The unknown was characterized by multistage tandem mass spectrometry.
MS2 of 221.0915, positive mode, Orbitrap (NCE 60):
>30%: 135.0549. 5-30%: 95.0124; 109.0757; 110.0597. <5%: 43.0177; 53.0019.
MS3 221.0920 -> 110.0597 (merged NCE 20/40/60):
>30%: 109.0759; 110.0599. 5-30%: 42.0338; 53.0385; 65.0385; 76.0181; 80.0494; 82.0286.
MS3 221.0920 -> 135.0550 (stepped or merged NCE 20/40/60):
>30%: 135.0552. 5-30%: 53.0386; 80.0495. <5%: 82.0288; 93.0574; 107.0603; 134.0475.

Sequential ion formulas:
C11H13N2O3+ -(C4H6O2)-> C7H7N2O+
Question: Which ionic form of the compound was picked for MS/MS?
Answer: [M+H]+
Question: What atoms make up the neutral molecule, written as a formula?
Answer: C11H12N2O3
Question: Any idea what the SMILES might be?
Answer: C1CC1(C(=O)O)C(=O)Nc1ccnc(C)c1
